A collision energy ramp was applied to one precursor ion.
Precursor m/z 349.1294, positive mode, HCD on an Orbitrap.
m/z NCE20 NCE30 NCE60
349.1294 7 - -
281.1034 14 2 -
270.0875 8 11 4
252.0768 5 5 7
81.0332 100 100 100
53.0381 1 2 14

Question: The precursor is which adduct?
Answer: [M+H]+
Question: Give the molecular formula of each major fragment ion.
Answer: 281.1034 C15H13N4O2+; 81.0332 C5H5O+; 53.0381 C4H5+
Question: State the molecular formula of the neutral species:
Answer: C19H16N4O3
Question: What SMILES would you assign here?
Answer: Cc1nn(-c2ccccc2)c2[nH]cc(C(=O)NCc3ccco3)c(=O)c12
